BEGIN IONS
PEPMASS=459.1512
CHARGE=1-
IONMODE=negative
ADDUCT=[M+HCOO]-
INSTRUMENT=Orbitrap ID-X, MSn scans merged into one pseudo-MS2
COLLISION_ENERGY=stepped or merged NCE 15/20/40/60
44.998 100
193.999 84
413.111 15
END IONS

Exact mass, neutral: 414.1528
Suggest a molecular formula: C19H17F3N8
Canonical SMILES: FC(F)(F)c1nnc2ccc(N3CCCN(c4cnc5ccccc5n4)CC3)nn12
